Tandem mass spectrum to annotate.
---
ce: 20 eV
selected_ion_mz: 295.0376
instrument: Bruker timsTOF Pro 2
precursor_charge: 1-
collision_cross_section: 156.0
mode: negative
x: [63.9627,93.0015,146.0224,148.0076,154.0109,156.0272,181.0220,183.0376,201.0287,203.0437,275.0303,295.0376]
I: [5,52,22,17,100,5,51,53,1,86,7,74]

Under [M-H]-, neutral M equals 295.0376 + 1.0073 = 296.0449 Da.
formula_candidates=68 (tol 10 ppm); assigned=C10H11F3N2O3S; error=+2.1 ppm; rdbe=5
Candidate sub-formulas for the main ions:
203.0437 C8H6F3N2O-, loss of C2H4O2S
183.0376 C8H5F2N2O-, loss of C2H5FO2S
181.0220 C8H3F2N2O-, loss of C2H7FO2S
154.0109 C7H2F2NO-, loss of C3H8FNO2S
93.0015 C2H5O2S-, loss of C8H5F3N2O
Likely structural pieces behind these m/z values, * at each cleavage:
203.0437 *NCC(=O)Nc1ccc(F)c(F)c1F
93.0015 *S(=O)(=O)CC
Formula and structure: C10H11F3N2O3S; CCS(=O)(=O)NCC(=O)Nc1ccc(F)c(F)c1F
